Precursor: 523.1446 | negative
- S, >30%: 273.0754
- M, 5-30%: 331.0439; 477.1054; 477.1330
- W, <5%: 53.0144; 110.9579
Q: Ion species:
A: [M+HCOO]-
Q: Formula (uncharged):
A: C23H26O11
Q: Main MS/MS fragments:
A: 331.0439 C16H11O8-, 273.0754 C15H13O5-
Q: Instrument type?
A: Orbitrap ID-X
Q: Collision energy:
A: NCE 15
